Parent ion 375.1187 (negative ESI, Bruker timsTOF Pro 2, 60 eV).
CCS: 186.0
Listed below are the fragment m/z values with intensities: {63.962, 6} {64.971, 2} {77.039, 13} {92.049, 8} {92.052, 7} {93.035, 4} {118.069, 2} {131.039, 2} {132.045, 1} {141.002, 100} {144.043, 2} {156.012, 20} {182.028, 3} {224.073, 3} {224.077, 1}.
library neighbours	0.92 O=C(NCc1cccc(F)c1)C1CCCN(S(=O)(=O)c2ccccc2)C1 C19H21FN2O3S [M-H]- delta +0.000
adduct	[M-H]-
formula	C19H21FN2O3S
fragments	182.028 C8H8NO2S-; 156.012 C6H6NO2S-; 93.035 C6H5O-; 92.049 C6H6N-; 77.039 C6H5-; 63.962 O2S-
smiles	C(NC(=O)C1CCCN(S(=O)(=O)c2ccccc2)C1)c1ccccc1F
